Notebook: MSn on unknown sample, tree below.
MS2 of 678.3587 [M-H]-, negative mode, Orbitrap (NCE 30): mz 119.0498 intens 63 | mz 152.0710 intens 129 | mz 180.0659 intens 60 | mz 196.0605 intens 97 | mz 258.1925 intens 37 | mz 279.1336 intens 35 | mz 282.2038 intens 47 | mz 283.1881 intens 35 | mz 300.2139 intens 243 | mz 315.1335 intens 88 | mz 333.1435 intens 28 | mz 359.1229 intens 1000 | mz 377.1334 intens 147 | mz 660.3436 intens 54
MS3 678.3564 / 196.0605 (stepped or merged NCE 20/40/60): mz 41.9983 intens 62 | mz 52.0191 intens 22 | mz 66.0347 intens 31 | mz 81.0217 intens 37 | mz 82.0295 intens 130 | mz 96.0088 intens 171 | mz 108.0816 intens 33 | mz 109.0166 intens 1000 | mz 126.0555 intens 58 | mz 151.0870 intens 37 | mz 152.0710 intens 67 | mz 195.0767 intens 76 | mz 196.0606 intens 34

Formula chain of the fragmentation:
C30H48N9O9-, minus C21H38N8O5 gives C9H10NO4-
formula	C30H49N9O9
class	Carboxylic acids and derivatives / Amino acids, peptides, and analogues
name	Thymopentin
smiles	CC(C)C(NC(=O)C(CC(=O)O)NC(=O)C(CCCCN)NC(=O)C(N)CCCN=C(N)N)C(=O)NC(Cc1ccc(O)cc1)C(=O)O
